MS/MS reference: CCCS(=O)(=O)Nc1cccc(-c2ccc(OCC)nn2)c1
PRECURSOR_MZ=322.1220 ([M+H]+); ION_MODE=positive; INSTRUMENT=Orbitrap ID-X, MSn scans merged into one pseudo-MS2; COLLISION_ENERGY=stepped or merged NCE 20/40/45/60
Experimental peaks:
Abundant [over 30%]:
322.122 187.074 215.106 160.063
Less abundant [5 to 30%]:
294.091 186.066 130.065
Low abundance [up to 5%]:
131.060
